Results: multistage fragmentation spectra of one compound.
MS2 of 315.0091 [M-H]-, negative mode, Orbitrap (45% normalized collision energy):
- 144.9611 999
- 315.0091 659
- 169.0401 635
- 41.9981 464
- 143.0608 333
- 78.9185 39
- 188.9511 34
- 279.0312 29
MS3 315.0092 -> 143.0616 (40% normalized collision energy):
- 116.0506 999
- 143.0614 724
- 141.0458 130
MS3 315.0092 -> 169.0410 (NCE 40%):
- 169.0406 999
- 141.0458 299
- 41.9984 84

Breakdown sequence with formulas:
C16H9Cl2N2O- -(C7H2Cl2O)-> C9H7N2-
C16H9Cl2N2O- -(C6H4Cl2)-> C10H5N2O-
{"formula": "C16H10Cl2N2O", "smiles": "O=C(Nc1cnc2ccccc2c1)c1ccc(Cl)c(Cl)c1"}
